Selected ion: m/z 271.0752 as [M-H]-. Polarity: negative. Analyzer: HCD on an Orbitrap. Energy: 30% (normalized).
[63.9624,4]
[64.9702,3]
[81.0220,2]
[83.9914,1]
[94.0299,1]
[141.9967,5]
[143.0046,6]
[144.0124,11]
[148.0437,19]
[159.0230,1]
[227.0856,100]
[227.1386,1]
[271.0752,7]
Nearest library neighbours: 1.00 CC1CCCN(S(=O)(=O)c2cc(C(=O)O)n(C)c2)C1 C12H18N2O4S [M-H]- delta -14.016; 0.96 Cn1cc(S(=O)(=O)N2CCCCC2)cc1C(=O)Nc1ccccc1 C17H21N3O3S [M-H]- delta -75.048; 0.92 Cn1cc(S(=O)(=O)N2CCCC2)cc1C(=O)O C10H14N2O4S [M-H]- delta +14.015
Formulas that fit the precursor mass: C10H18ClFO5 (-0.7 ppm), C14H13ClN4 (-1.5 ppm), C11H16N2O4S (-2.2 ppm), C12H17O5P (+4.1 ppm), C17H11F3 (+4.4 ppm); 19 CHNOPSFCl formulas within 5 ppm
Assigned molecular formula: C11H16N2O4S
Proposed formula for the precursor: C11H15N2O4S-
Determine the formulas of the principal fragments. 227.0856 C10H15N2O2S-, 148.0437 C5H10NO2S-, 144.0124 C5H6NO2S-, 143.0046 C5H5NO2S-, 141.9967 C5H4NO2S-
Number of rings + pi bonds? 5
Resolved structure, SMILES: Cn1cc(S(=O)(=O)N2CCCCC2)cc1C(=O)O
Which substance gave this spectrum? 1-methyl-4-(piperidine-1-sulfonyl)-1H-pyrrole-2-carboxylic acid
